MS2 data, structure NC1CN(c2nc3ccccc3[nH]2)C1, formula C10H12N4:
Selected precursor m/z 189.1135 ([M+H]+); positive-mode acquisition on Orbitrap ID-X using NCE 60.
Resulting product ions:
strong (>30%): 92.0491 118.0523 [C7H6N2+] 119.0601 [C7H7N2+] 146.0711 [C8H8N3+]
medium (5-30%): 56.0492 [C3H6N+] 65.0383 90.0335 95.0488 129.0445 [C8H5N2+] 131.0602 [C8H7N2+] 132.0679 133.0633 [C7H7N3+] 134.0711 [C7H8N3+] 144.0555 [C8H6N3+] 160.0868 [C9H10N3+]
